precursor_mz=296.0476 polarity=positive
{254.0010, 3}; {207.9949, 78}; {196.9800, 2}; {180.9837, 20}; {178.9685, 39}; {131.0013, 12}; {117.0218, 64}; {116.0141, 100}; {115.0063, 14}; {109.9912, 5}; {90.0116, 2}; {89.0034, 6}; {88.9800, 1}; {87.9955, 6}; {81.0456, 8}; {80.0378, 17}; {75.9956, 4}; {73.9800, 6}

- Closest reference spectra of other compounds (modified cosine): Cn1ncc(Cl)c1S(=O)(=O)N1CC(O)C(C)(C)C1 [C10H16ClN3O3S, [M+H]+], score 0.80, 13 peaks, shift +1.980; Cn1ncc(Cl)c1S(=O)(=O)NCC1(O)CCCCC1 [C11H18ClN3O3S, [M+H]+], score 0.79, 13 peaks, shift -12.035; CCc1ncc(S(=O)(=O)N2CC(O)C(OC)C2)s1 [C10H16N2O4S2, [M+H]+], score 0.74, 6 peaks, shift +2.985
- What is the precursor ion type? [M+H]+
- Give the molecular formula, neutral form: C9H14ClN3O4S
- Fragment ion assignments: 207.9949 C5H7ClN3O2S+; 180.9837 C4H6ClN2O2S+; 178.9685 C4H4ClN2O2S+; 117.0218 C4H6ClN2+; 80.0378 C4H4N2+
- Count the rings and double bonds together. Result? 4
- Resolved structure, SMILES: C(C)(C)N(CC(=O)O)S(=O)(=O)c1c(Cl)cnn1C
- Compound: 2-[N-(propan-2-yl)-4-chloro-1-methyl-1H-pyrazole-5-sulfonamido]acetic acid
- Instrument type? Bruker timsTOF Pro 2
- Energy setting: 40 eV
- Collision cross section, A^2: 156.3
